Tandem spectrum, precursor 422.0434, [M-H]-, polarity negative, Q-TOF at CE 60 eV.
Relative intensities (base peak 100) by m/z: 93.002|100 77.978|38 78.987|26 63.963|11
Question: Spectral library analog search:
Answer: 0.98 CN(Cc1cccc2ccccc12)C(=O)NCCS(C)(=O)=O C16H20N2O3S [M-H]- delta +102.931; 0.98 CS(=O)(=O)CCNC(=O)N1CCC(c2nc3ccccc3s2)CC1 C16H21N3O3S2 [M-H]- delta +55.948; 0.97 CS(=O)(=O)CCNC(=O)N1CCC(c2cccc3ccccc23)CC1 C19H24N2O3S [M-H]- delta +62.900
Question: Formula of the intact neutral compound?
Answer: C19H22BrNO3S
Question: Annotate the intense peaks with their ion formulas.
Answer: 93.002 C2H5O2S-; 78.987 CH3O2S-; 77.978 CH2O2S-; 63.963 O2S-
Question: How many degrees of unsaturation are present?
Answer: 9
Question: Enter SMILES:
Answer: CC(NC(=O)CS(=O)(=O)CCCc1ccccc1)c1cccc(Br)c1
